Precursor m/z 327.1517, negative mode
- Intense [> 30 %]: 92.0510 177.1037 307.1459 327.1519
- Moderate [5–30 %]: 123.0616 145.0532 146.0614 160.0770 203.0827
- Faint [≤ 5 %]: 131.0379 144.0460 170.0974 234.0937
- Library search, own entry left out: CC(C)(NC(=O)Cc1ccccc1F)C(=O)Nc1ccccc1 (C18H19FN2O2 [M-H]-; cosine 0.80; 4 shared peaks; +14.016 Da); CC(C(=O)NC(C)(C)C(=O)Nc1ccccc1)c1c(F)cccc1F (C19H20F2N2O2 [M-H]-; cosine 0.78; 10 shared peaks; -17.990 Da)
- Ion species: [M-H]-
- Formulas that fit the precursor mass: C19H21FN2O2 (+0.8 ppm), C17H26FO3P (-4.2 ppm), C9H22F2N8OS (-4.7 ppm), C13H26ClFN2O4 (+7.5 ppm); 40 CHNOPSFCl formulas within 10 ppm
- Formula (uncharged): C19H21FN2O2
- Total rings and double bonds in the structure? 10
- What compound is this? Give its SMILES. CC(C(=O)NC(C)(C)C(=O)Nc1ccccc1)c1ccccc1F
- Instrument: Bruker timsTOF Pro 2
- Which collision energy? 20/40/60 eV combined
- Collision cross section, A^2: 182.4
